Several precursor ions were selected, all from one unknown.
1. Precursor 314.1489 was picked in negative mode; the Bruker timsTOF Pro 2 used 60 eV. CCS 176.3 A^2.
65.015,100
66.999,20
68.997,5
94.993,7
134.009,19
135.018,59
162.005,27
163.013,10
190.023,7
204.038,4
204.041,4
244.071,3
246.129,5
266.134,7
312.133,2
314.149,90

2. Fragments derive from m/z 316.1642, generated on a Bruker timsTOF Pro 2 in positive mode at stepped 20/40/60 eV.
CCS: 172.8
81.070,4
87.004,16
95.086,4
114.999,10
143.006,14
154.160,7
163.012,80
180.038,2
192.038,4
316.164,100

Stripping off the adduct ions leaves 315.1562 from 314.1489 as [M-H]-; 315.1569 from 316.1642 as [M+H]+.
FORMULA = C15H20F3N3O
FRAGMENTS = from the [M+H]+ precursor, 192.038 C6H5F3N3O+; 163.012 C5H2F3N2O+; 154.160 C10H20N+; 143.006 C5HF2N2O+; 81.070 C6H9+
SMILES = O=C(c1cc(C(F)(F)F)n[nH]1)N1CCC2(CCCCC2)CC1
